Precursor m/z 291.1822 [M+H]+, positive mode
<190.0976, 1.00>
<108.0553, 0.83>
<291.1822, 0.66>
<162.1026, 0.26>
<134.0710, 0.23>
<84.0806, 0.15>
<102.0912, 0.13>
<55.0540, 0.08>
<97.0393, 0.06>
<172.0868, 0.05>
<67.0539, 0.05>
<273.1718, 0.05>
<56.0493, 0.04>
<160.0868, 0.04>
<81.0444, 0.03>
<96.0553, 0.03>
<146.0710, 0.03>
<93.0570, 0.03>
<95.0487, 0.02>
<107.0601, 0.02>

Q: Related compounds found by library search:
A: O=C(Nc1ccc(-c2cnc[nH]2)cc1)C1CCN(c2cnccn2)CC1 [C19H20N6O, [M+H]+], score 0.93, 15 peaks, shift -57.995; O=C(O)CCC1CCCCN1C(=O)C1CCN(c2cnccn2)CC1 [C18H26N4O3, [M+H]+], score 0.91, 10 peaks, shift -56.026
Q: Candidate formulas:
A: C8H22N10S (-0.1 ppm), C12H23FN4O3 (-1.7 ppm), C15H22N4O2 (+2.2 ppm), C13H27N2O3P (-3.5 ppm), C14H27ClN2O2 (-4.1 ppm); 6 CHNOPSFCl formulas within 5 ppm
Q: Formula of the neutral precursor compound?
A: C15H22N4O2
Q: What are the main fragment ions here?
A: 190.0976 C10H12N3O+; 162.1026 C9H12N3+; 108.0553 C5H6N3+
Q: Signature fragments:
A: 84.0806 = tetrahydropyridinium (piperidine type)
Q: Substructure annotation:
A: amide; alcohol; piperidine; pyrrolidine
Q: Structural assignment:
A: O=C(C1CCN(c2cnccn2)CC1)N1CCCC1CO
Q: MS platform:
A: Orbitrap ID-X
Q: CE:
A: stepped or merged NCE 20/30/60
